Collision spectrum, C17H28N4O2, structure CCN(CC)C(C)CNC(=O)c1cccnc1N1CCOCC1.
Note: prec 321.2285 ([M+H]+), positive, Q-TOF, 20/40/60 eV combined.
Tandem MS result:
mz,intensity
92.0498,11
133.0764,15
145.0765,59
146.0750,15
161.0714,52
191.0821,26
248.1400,100
321.2289,90
CCS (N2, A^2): 178.2
